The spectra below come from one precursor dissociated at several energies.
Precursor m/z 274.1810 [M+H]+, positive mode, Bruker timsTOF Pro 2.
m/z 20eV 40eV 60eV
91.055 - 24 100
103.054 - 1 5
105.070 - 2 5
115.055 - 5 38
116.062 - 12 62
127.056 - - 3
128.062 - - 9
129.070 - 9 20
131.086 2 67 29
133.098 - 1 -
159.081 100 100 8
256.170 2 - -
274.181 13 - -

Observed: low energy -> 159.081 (C11H11O+) base peak; high energy -> 91.055 (C7H7+) base peak.
Q: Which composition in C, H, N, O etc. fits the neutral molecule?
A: C17H23NO2
Q: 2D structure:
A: Cc1ccc(C(=O)NCC(CO)C2CC2)c2c1CCC2
